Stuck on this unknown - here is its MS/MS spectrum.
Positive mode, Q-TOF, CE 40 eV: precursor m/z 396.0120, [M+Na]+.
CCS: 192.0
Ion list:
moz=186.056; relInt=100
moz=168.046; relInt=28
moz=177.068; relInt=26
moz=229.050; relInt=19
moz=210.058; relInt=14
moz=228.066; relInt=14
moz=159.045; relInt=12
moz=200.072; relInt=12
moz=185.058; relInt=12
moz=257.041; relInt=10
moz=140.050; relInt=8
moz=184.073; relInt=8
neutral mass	373.0226
precursor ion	C17H13BrFN3NaO+
fragments	200.072 C10H10FN2Na+; 186.056 C9H8FN2Na+; 185.058 C10H7N3O+; 140.050 C10H6N+
formula	C17H13BrFN3O
rdbe	12
groups	amide, benzene ring, pyrazole, aryl fluoride, aryl bromide
smiles	Cc1cc(NC(=O)c2cccc(Br)c2)nn1-c1cccc(F)c1
